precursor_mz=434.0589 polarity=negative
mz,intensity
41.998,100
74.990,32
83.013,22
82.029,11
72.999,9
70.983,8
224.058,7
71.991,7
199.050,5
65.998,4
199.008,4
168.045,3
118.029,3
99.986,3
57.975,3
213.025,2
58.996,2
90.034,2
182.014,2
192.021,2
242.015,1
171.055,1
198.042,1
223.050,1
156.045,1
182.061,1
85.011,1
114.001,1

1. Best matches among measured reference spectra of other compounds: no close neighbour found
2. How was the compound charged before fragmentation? [M-H]-
3. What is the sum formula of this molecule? C19H18ClN3O5S
4. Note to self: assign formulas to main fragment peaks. 83.013 C4H3O2-; 82.029 C4H4NO-; 41.998 CNO-
5. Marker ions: 41.998 = cyanate
6. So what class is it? Carboxylic acids and derivatives / Amino acids, peptides, and analogues
7. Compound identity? cloxacillin
8. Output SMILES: Cc1onc(-c2ccccc2Cl)c1C(=O)NC1C(=O)N2C1SC(C)(C)C2C(=O)O
9. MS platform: Orbitrap ID-X
10. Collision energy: NCE 60%
